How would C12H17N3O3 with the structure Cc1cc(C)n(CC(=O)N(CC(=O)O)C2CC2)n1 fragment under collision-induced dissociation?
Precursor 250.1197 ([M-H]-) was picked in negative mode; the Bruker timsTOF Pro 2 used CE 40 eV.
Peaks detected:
94.029 / 20
95.062 / 100
107.062 / 88
109.077 / 15
114.056 / 60
120.033 / 7
135.057 / 92
